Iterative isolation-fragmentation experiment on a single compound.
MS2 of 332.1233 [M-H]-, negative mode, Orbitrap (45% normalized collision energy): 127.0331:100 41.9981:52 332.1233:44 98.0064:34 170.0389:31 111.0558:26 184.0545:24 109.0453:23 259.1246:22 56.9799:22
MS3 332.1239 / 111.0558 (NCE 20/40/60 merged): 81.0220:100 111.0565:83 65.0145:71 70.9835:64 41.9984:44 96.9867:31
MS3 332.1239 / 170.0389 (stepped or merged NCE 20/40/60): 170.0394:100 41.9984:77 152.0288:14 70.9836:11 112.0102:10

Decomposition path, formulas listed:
C17H19FN3OS-, minus C11H11F gives C6H8N3OS-
Q: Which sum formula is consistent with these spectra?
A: C17H20FN3OS
Q: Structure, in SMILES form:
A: CNc1snc(C)c1C(=O)N1CCC(Cc2ccc(F)cc2)C1
